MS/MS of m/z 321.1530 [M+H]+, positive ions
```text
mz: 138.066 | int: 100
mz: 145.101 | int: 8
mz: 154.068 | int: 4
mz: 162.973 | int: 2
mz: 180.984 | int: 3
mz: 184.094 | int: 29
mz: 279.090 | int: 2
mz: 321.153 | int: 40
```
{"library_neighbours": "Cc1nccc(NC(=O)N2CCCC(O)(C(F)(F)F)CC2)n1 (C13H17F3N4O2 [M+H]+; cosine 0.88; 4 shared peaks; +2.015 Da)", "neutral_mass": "320.1460", "formula": "C13H19F3N4O2", "rdbe": "5", "groups": "alcohol; urea; pyrazole; trifluoromethyl", "smiles": "Cc1cc(NC(=O)N2CCCC(O)(C(F)(F)F)CC2)n(C)n1", "instrument": "Orbitrap ID-X", "collision_energy": "NCE 20%"}
